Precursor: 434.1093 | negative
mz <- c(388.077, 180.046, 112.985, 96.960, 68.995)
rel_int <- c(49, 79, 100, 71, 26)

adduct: [M+Cl]-
candidate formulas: C21H19F2N3O3 (+1.1 ppm), C17H18FN9S (+2.3 ppm), C16H20ClF2N7O (+3.3 ppm), C16H19F6N3O2 (+4.4 ppm); 66 CHNOPSFCl formulas within 5 ppm
formula: C21H19F2N3O3
fragments: 180.046 C9H7FNO2-
rdbe: 13
groups: alcohol, urea, benzene ring, pyridine, aryl fluoride
smiles: O=C(NCc1ccc(Oc2cccnc2)c(F)c1)NCC(O)c1ccc(F)cc1
instrument: Orbitrap ID-X
collision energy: NCE 30%
